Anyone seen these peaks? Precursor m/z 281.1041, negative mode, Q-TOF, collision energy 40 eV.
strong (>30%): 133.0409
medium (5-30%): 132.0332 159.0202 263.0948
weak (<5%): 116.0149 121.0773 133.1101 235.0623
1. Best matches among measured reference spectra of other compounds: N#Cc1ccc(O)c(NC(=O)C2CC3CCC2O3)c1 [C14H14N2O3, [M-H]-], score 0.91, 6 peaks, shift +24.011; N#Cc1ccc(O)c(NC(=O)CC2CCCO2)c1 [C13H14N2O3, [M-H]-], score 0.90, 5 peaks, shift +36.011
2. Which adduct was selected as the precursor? [M-H]-
3. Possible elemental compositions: C15H14N4O2 (-1.1 ppm), C12H15FN4O3 (-5.1 ppm), C8H19N4O5P (+7.3 ppm), C14H19ClN2O2 (-7.5 ppm), C15H19FO2S (+8.5 ppm); 27 CHNOPSFCl formulas within 10 ppm
4. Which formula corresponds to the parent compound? C15H14N4O2
5. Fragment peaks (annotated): 159.0202 C8H3N2O2-, 133.0409 C7H5N2O-, 132.0332 C7H4N2O-
6. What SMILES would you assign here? N#Cc1ccc(O)c(NC(=O)c2[nH]nc3c2CCCC3)c1
